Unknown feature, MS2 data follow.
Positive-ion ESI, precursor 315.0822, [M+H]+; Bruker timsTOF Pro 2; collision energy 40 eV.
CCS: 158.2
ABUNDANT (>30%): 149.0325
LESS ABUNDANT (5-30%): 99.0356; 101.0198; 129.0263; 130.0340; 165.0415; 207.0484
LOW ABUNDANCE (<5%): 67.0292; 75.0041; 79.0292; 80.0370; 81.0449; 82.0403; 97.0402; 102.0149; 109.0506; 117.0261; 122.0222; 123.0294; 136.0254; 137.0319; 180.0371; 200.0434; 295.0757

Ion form [M+H]+; neutral M computed as 315.0822 - 1.0073 = 314.0749.
Formula: C11H9F3N6O2, +3.2 ppm, RDBE 9 (one of 70 candidates at 10 ppm).
Peak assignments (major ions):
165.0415 C6H5N4O2+, loss of C5H5F3N2
149.0325 C5H4F3N2+, loss of C6H6N4O2
129.0263 C5H3F2N2+, loss of C6H7FN4O2
99.0356 C4H4FN2+, loss of C7H6F2N4O2
97.0402 C4H5N2O+, loss of C7H5F3N4O
Give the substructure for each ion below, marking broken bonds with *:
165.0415 *c1nc(Cc2noc(C)n2)no1
149.0325 *Cn1ccc(C(F)(F)F)n1
97.0402 *Cc1noc(C)n1
Best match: Cc1nc(Cc2noc(Cn3ccc(C(F)(F)F)n3)n2)no1 [C11H9F3N6O2]
